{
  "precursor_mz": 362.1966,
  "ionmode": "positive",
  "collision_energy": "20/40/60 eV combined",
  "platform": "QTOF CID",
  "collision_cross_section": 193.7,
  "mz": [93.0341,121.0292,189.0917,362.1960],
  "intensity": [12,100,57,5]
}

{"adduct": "[M+H]+", "neutral_mass": "361.1889", "formula": "C20H27NO5", "fragments": "189.0917 C12H13O2+; 121.0292 C7H5O2+; 93.0341 C6H5O+", "groups": "carboxylic acid, amide, benzene ring", "name": "3-{1-[4-(cyclopentyloxy)phenyl]-N-(oxan-4-yl)formamido}propanoic acid", "smiles": "O=C(O)CCN(C(=O)c1ccc(OC2CCCC2)cc1)C1CCOCC1"}
